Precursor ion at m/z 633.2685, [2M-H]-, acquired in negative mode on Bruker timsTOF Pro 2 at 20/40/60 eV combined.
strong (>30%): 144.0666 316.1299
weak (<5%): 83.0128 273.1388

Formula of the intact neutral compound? C16H19N3O4. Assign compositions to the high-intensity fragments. 316.1299 C16H18N3O4-, 144.0666 C6H10NO3-, 83.0128 C4H3O2-. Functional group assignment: carboxylic acid, amide, benzene ring, morpholine, pyrazole. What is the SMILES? Cn1nc(CC(=O)N2CCOCC2CC(=O)O)c2ccccc21.
